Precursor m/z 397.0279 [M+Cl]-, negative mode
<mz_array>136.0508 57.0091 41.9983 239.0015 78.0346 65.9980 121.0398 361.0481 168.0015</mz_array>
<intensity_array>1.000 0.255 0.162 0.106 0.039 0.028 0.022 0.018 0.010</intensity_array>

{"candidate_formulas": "C9H11F5N6O2S (+0.2 ppm), C11H9F3N6O5 (-0.4 ppm), C16H12ClFN4O3 (+0.8 ppm), C18H12F2O6 (-4.7 ppm); 73 CHNOPSFCl formulas within 5 ppm", "formula": "C16H12ClFN4O3", "smiles": "N(NC(=O)c1ccncc1)C1CC(=O)N(c2ccc(F)c(Cl)c2)C1=O", "name": "N'-[1-(3-chloro-4-fluorophenyl)-2,5-dioxopyrrolidin-3-yl]pyridine-4-carbohydrazide", "instrument": "Orbitrap ID-X, MSn scans merged into one pseudo-MS2", "collision_energy": "stepped or merged NCE 15/20/40/60"}
